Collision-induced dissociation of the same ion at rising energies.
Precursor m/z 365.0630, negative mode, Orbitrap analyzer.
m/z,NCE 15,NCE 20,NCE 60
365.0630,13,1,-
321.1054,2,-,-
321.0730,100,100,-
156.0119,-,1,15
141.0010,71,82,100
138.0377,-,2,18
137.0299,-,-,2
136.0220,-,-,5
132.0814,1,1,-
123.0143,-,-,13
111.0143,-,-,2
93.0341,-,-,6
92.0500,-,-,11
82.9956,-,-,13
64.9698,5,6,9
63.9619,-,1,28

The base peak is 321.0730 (C15H17N2O2S2-) when the collision energy is low and 141.0010 (C6H5O2S-) when it is high.
1. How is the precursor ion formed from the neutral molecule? [M-H]-
2. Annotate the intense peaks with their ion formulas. 321.0730 C15H17N2O2S2-, 156.0119 C6H6NO2S-, 141.0010 C6H5O2S-, 138.0377 C7H8NS-, 123.0143 C6H5NS-, 82.9956 C4H3S-, 63.9619 O2S-
3. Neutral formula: C16H18N2O4S2
4. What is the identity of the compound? 3-{[4-(benzenesulfonyl)piperazin-1-yl]methyl}thiophene-2-carboxylic acid
5. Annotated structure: O=S(=O)(c1ccccc1)N1CCN(Cc2ccsc2C(=O)O)CC1
